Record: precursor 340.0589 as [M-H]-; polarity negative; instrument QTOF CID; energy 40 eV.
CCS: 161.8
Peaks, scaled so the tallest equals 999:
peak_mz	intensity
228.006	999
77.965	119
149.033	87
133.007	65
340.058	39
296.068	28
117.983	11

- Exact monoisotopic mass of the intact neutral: 341.0657
- Assign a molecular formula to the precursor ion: C11H13F3N3O4S-
- Formula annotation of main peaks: 228.006 C5H5F3N3O2S-, 149.033 C5H4F3N2-, 77.965 NO2S-
- Note: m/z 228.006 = C5H5F3N3O2S-
- What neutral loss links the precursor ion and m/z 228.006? C6H8O2
- what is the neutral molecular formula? C11H14F3N3O4S
- Sum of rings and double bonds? 5
- What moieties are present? carboxylic acid, sulfonamide, pyrazole, trifluoromethyl
- SMILES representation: Cn1cc(S(=O)(=O)NC2CCC(C(=O)O)C2)c(C(F)(F)F)n1
